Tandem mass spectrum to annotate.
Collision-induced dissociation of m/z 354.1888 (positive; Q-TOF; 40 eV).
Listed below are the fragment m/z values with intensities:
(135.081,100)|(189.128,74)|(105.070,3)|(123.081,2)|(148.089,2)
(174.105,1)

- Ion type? [M+H]+
- Neutral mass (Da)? 353.1803
- Determine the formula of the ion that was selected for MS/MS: C19H26F2NO3+
- Assign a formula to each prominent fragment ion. 189.128 C13H17O+, 135.081 C9H11O+
- Formula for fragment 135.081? C9H11O+
- If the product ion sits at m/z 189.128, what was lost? C6H9F2NO2
- Determine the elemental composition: C19H25F2NO3
- DBE: 7
- Substructures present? amide; methoxy; benzene ring; pyrrolidine
- SMILES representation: COc1cc(C2(C(=O)N3CCC(OC(F)F)C3)CCCC2)ccc1C
